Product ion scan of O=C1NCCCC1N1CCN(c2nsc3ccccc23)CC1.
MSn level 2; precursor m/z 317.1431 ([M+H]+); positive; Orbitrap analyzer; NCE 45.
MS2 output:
70.0649:767 72.0442:31 98.0599:25 141.1021:45 151.0322:44 177.0479:573 203.0633:46 217.0665:24 220.0901:999 272.1213:63 317.1424:58
